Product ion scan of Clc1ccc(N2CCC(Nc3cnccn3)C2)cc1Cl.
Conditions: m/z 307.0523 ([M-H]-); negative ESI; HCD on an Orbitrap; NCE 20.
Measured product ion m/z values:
(94.0405 17) = C4H4N3- / (132.0563 5) = C7H6N3- / (134.0719 10) = C7H8N3- / (159.9730 2) = C6H4Cl2N- / (305.0364 3) / (307.0523 100) = C14H13Cl2N4-
